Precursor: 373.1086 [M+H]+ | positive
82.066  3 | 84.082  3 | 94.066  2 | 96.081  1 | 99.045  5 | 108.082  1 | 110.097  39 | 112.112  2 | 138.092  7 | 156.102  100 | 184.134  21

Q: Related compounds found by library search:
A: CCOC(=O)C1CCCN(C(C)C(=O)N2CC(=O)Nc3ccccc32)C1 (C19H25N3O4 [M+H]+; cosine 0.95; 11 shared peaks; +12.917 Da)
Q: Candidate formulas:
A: C16H13F5N4O (+1.0 ppm), C14H25ClO7S (+1.0 ppm), C17H22Cl2N2O3 (+1.5 ppm), C17H22Cl2F4 (-5.8 ppm); 139 CHNOPSFCl formulas within 10 ppm
Q: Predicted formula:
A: C17H22Cl2N2O3
Q: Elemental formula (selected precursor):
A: C17H23Cl2N2O3+
Q: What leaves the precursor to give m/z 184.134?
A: C7H5Cl2NO
Q: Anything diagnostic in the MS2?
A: 84.082 = tetrahydropyridinium (piperidine type)
Q: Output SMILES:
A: CCOC(=O)C1CCCN(C(C)C(=O)Nc2cc(Cl)ccc2Cl)C1
Q: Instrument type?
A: Bruker timsTOF Pro 2
Q: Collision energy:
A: 60 eV
Q: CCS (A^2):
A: 190.6
